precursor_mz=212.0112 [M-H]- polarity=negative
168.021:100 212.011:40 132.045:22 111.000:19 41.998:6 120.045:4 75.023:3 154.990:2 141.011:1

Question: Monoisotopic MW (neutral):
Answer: 213.0193
Question: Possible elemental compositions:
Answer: C7H4FN3O4 (-0.5 ppm), C7H10ClF2NS (-2.7 ppm), C8H8NO4P (-2.9 ppm), C9H8ClNO3 (-3.7 ppm); 7 CHNOPSFCl formulas within 5 ppm
Question: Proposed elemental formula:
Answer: C9H8ClNO3
Question: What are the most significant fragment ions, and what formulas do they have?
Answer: 168.021 C8H7ClNO-; 132.045 C8H6NO-; 120.045 C7H6NO-; 111.000 C6H4Cl-; 41.998 CNO-
Question: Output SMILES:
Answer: O=C(O)CNC(=O)c1cccc(Cl)c1
Question: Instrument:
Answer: Orbitrap ID-X, MSn scans merged into one pseudo-MS2
Question: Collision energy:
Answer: NCE 20/30/40/60 merged
